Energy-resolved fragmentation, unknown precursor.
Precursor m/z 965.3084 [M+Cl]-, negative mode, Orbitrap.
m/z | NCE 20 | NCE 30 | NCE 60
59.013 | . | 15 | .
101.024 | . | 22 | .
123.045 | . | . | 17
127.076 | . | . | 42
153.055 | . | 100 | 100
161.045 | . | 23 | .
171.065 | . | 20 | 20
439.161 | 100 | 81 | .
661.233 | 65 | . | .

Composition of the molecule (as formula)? C42H58O23. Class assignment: Organic oxygen compounds / Organooxygen compounds. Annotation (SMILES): OC1C(CO)OC(Oc2ccc(COC(=O)CC(CC(C)C)(OC3OC(COC(C)=O)C(O)C(O)C3O)C(=O)OCc3ccc(OC4OC(CO)C(O)C(O)C4O)cc3)cc2)C(O)C1O. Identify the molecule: Gymnoside III.
